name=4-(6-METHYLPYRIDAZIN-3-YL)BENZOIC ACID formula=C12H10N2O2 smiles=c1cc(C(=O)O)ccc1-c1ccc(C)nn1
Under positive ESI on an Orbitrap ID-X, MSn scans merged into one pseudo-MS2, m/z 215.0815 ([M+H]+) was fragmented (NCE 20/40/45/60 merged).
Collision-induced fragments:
mz	int %	ion
144.0807	16
155.0602	14	C10H7N2+
156.0680	21	C10H8N2+
168.0682	16	C11H8N2+
169.0760	65	C11H9N2+
170.0838	18	C11H10N2+
171.0916	15	C11H11N2+
215.0814	100	C12H11N2O2+
